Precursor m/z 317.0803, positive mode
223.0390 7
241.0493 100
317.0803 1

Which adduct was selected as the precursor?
[M+H]+
Candidate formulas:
C12H16N2O6S (+0.4 ppm), C8H13ClN10S (-1.2 ppm), C20H12O4 (-1.7 ppm), C15H21ClOS2 (+2.5 ppm), C9H17FN2O7S (-3.2 ppm); 37 CHNOPSFCl formulas within 5 ppm
Proposed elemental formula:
C20H12O4
Major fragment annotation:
241.0493 C14H9O4+, 223.0390 C14H7O3+
Proper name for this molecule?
Phenyl 3-oxo-3H-benzo[f]chromene-2-carboxylate
Which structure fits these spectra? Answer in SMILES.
O=C(Oc1ccccc1)c1cc2c(ccc3ccccc32)oc1=O
Instrument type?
Orbitrap ID-X
Collision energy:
NCE 15
